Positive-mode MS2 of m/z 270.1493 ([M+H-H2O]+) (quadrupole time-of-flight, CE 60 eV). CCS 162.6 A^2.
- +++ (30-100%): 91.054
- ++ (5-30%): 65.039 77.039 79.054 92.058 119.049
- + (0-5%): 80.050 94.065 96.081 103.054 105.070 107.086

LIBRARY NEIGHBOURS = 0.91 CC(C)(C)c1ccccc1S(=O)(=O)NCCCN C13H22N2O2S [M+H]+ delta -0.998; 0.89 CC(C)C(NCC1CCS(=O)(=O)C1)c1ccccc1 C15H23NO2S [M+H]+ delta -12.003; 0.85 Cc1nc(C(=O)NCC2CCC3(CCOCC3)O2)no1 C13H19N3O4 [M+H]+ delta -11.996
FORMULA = C17H21NO3
PRECURSOR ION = C17H20NO2+
FRAGMENTS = 119.049 C8H7O+, 105.070 C8H9+, 91.054 C7H7+, 79.054 C6H7+, 77.039 C6H5+, 65.039 C5H5+
SMILES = O=C(NCC1(C2(O)CCC2)CC1)C1COc2ccccc21
NAME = N-{[1-(1-hydroxycyclobutyl)cyclopropyl]methyl}-2,3-dihydro-1-benzofuran-3-carboxamide
